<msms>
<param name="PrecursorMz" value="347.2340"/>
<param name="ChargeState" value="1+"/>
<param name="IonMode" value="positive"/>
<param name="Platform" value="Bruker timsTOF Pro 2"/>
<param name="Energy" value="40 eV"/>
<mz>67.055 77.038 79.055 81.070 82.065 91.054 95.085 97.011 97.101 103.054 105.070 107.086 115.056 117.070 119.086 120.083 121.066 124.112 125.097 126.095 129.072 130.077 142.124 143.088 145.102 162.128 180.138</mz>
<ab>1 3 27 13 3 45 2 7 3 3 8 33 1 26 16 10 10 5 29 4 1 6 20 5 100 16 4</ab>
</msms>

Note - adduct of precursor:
[M+H]+
exact_mass_neutral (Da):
346.2256
Determine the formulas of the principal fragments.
145.102 C11H13+; 125.097 C8H13O+; 107.086 C8H11+; 91.054 C7H7+; 79.055 C6H7+
Which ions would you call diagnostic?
91.054 = benzyl/tropylium
What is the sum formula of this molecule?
C20H30N2O3
Inferred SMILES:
c1(C(CNC(=O)NC2CCCC3OCCC23)CC(C)O)ccccc1
Record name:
1-(4-hydroxy-2-phenylpentyl)-3-(octahydro-1-benzofuran-4-yl)urea
